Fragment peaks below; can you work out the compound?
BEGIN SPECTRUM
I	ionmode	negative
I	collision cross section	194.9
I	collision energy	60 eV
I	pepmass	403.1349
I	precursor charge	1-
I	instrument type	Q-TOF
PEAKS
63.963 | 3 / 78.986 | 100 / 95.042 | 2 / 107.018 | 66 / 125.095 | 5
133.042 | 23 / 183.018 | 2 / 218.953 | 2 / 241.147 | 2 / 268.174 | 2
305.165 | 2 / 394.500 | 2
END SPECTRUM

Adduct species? [M+HCOO]-. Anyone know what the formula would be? C16H23FN2O4S. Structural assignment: COc1cccc(F)c1C(C)NC(=O)NC1CCC(C)S(=O)(=O)C1. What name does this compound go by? 3-[1-(2-fluoro-6-methoxyphenyl)ethyl]-1-(6-methyl-1,1-dioxo-1lambda6-thian-3-yl)urea.
